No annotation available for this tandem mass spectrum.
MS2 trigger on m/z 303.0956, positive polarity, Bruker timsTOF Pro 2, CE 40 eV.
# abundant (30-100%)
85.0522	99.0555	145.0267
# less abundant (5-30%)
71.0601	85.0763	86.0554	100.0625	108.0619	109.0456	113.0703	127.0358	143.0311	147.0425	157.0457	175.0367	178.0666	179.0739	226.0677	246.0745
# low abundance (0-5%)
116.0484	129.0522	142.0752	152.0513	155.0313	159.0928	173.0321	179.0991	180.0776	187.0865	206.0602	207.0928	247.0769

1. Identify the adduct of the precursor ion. [M+H]+
2. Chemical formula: C13H13F3N2O3
3. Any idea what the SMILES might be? O=C1CN(C(=O)COc2cccc(C(F)(F)F)c2)CCN1
4. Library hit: 4-{2-[3-(trifluoromethyl)phenoxy]acetyl}piperazin-2-one
